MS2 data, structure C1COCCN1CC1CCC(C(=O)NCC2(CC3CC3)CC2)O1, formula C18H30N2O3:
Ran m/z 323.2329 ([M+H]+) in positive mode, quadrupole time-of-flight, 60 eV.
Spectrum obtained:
strong (above 30% of base peak):
67.054 [C5H7+],126.092 [C7H12NO+]
medium (5-30%):
65.038 [C5H5+],79.055 [C6H7+],81.070 [C6H9+],82.065 [C5H8N+],83.049 [C5H7O+],94.065 [C6H8N+],96.081 [C6H10N+],98.097 [C6H12N+],100.076 [C5H10NO+],128.071 [C6H10NO2+]
